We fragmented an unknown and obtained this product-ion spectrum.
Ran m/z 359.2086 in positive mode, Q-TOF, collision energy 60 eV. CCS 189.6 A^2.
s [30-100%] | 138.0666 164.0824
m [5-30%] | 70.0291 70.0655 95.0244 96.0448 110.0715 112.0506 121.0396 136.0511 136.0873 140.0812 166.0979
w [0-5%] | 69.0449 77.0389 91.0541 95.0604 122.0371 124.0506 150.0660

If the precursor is [M+H]+, then M = 359.2086 - 1.0073 = 358.2013 Da.
Even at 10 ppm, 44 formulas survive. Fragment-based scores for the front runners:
C12H26N10OS +0.4 ppm, 100%
C16H27FN4O4 -0.9 ppm, 100%
C17H31N2O4P -2.3 ppm, 100%
C19H26N4O3 +2.3 ppm, 100%
Candidate C19H26N4O3 preferred (+2.3 ppm, RDBE 9); candidates such as C12H26N10OS achieve the same coverage only with more heteroatom kinds.
The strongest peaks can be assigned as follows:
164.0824 C8H10N3O+, loss of C11H17NO2
140.0812 C6H10N3O+, loss of C13H17NO2
138.0666 C6H8N3O+, loss of C13H19NO2
136.0511 C6H6N3O+, loss of C13H21NO2
110.0715 C5H8N3+, loss of C14H19NO3
95.0244 C4H3N2O+, loss of C15H24N2O2
70.0291 C3H4NO+, loss of C16H23N3O2
Structural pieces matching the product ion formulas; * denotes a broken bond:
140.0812 *N(*)c1nccc(OCC)n1
138.0666 *N(*)c1nccc(OCC)n1
136.0511 *N(*)c1nccc(OCC)n1
95.0244 *Oc1ccnc(*)n1
Formula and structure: C19H26N4O3; CCOc1ccnc(N2CCN(CCOc3ccccc3OC)CC2)n1
